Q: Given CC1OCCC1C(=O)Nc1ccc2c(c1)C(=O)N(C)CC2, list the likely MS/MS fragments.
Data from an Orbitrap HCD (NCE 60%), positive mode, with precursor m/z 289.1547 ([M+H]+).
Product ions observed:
strong (>30%): 120.081 132.044 146.060 160.076 132.081 69.033
medium (5-30%): 104.049 128.049 177.102 203.082 118.065 175.087 91.054 146.096 41.038 103.054 67.054 117.057 185.071 178.087
